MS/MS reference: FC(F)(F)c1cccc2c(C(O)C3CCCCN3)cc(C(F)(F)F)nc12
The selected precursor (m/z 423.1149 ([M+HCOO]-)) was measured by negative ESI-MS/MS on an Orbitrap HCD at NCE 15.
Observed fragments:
44.9979;100.0% 294.0350;21.9% 377.1080;7.5%(C17H15F6N2O-)
